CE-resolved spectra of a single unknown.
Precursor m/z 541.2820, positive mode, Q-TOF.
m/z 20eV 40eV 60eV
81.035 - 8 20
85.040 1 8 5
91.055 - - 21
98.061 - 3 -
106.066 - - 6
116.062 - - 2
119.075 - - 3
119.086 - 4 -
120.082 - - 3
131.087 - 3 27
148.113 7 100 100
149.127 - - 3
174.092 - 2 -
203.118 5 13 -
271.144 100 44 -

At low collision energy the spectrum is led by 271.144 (C16H19N2O2+); at high energy, 148.113 (C10H14N+) takes over.
Question: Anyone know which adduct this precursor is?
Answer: [2M+H]+
Question: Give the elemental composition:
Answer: C16H18N2O2
Question: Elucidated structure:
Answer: O=C(NCc1ccco1)NCC1(c2ccccc2)CC1
